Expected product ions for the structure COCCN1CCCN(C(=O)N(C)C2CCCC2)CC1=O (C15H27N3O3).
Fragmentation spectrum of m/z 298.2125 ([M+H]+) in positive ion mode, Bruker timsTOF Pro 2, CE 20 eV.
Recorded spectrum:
69.070:7[C5H9+] 126.092:100[C7H12NO+] 141.102:3[C7H13N2O+] 145.134:5[C7H17N2O+] 155.082:7[C7H11N2O2+] 171.113:11[C8H15N2O2+] 173.129:27[C8H17N2O2+] 230.150:19[C10H20N3O3+] 298.213:23[C15H28N3O3+]
